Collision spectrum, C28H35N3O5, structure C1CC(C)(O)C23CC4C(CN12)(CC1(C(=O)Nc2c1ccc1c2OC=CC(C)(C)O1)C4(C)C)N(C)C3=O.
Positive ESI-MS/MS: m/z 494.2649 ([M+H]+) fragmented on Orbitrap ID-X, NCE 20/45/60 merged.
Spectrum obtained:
494.265:96[C28H36N3O5+] 476.254:26[C28H34N3O4+] 419.233:100[C26H31N2O3+] 417.217:8[C26H29N2O3+] 188.143:32[C13H18N+] 186.128:7[C13H16N+] 176.144:51[C12H18N+] 175.136:9[C12H17N+] 174.128:20[C12H16N+] 161.120:20 148.112:21[C10H14N+] 134.096:9[C9H12N+]
